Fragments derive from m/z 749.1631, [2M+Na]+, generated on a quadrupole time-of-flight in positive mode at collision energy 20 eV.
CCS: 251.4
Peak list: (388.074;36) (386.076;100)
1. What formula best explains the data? C18H18ClNO5
2. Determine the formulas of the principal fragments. 386.076 C18H18ClNNaO5+
